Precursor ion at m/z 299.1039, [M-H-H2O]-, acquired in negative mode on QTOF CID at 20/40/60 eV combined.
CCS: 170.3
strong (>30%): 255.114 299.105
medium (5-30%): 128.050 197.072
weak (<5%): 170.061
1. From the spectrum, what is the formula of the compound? C16H18N2O5
2. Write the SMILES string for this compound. CC(=O)N1c2ccccc2CC1C(=O)N1CCOC(C(=O)O)C1
